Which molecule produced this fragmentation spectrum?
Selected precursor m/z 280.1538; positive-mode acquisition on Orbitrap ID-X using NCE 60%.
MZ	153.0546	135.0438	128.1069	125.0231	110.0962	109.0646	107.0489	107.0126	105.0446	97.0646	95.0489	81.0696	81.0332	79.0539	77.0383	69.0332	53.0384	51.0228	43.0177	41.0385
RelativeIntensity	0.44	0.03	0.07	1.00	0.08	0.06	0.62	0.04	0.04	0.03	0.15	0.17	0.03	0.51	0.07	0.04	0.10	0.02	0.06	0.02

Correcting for [M+H]+, the parent compound comes out at 280.1538 - 1.0073 = 279.1465 Da.
Mass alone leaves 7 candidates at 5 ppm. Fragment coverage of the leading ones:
C13H23F2NOS -1.1 ppm, 65%
C9H22N5O3P +1.8 ppm, 37%
C15H21NO4 -1.9 ppm, 99%
C8H18FN7O3 +3.6 ppm, 37%
C8H21N7O2S -4.4 ppm, 37%
The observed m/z 107.0126 matches C6H3O2+, which is contained in C15H21NO4 and absent from C13H23F2NOS.
The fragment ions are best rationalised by C15H21NO4 (delta -1.9 ppm, RDBE 6).
So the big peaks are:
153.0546 C8H9O3+, loss of C7H13NO
125.0231 C6H5O3+, loss of C9H17NO
107.0489 C7H7O+, loss of C8H15NO3
81.0696 C6H9+, loss of C9H13NO4
79.0539 C6H7+, loss of C9H15NO4
Cleavage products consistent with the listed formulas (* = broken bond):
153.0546 *Cc1cc(C(=O)O)oc1CC
107.0489 *Cc1cc(*)oc1CC
Verdict: CCc1oc(C(=O)O)cc1CN1CCCC2OCCC21 (formula C15H21NO4).
